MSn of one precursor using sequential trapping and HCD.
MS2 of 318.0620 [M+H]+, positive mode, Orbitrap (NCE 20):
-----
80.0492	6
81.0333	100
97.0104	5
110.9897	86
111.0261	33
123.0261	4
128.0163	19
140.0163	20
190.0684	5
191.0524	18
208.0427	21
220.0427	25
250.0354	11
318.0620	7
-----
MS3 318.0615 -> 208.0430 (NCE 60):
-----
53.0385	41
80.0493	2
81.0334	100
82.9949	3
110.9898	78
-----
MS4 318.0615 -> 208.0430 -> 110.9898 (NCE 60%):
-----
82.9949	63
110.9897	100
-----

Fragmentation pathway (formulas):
C16H16NO2S2+ -(C6H6S)-> C10H10NO2S+ -(C5H7NO)-> C5H3OS+
1. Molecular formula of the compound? C16H15NO2S2
2. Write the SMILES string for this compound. o1ccc(CN(CCc2cccs2)C(=O)c2cccs2)c1
